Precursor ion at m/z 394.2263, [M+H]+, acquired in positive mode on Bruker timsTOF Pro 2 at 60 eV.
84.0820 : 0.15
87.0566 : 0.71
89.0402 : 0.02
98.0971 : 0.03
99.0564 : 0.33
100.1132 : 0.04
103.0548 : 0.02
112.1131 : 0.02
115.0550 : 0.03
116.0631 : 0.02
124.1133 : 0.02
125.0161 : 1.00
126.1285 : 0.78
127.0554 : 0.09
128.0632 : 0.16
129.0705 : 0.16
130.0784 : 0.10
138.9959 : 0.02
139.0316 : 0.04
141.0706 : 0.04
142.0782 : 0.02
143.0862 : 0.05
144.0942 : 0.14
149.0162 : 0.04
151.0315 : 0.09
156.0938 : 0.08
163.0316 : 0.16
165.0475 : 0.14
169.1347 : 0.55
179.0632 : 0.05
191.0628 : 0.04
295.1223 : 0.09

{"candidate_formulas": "C21H32ClN3O2 (+1.8 ppm), C19H31ClF3N3 (+8.0 ppm), C14H31N7O4S (+8.1 ppm), C12H31F3N7O2P (-9.8 ppm); 47 CHNOPSFCl formulas within 10 ppm", "formula": "C21H32ClN3O2", "smiles": "CC1CCN(CCNC(=O)NCC2(c3cccc(Cl)c3)CCOCC2)CC1"}
